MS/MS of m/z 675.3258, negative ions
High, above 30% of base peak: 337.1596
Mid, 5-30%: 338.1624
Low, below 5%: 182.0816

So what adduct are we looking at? [2M-H]-. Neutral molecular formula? C17H26N2O3S. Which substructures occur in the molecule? carboxylic acid; amide; piperidine; thiazole. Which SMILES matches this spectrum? Cc1nc(CC(C)C)c(C(=O)N2CCC(CCC(=O)O)CC2)s1. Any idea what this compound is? 3-{1-[2-methyl-4-(2-methylpropyl)-1,3-thiazole-5-carbonyl]piperidin-4-yl}propanoic acid. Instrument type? Bruker timsTOF Pro 2. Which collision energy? 40 eV. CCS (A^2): 261.8.
